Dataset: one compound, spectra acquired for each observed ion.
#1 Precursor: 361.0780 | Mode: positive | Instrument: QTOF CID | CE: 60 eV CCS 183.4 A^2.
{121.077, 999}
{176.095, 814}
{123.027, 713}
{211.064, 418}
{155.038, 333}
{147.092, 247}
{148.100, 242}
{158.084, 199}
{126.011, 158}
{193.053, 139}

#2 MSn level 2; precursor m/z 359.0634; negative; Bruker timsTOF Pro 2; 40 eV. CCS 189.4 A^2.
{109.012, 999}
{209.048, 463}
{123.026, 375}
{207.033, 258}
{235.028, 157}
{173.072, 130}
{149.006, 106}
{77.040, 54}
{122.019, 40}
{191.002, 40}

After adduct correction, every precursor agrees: 360.0707 from 361.0780 as [M+H]+, 360.0707 from 359.0634 as [M-H]-.
- Formula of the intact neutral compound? C18H17ClN2O2S
- Write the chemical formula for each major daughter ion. from the [M-H]- precursor, 235.028 C11H8ClN2O2-; 209.048 C10H10ClN2O-; 207.033 C10H8ClN2O-; 123.026 C7H7S-; 109.012 C6H5S-
- Annotation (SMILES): O=C(CSc1ccccc1)Nc1cc(N2CCCC2=O)ccc1Cl
